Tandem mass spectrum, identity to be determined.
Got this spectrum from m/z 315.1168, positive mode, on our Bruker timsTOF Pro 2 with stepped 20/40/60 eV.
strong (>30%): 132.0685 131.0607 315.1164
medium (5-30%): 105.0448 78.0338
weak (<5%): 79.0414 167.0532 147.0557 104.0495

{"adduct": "[M+H]+", "formula": "C17H18N2O2S", "groups": "benzene ring, pyridine, imidazole", "smiles": "CC(C)c1ccc(S(=O)(=O)Cc2cn3ccccc3n2)cc1"}
